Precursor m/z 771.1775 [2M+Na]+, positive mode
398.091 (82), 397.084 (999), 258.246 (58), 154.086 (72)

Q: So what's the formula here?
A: C18H18N2O5S
Q: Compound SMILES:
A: COc1cccc2c1OCC(NS(=O)(=O)Cc1noc3ccccc13)C2
Q: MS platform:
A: Bruker timsTOF Pro 2
Q: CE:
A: 60 eV
Q: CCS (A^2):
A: 238.3
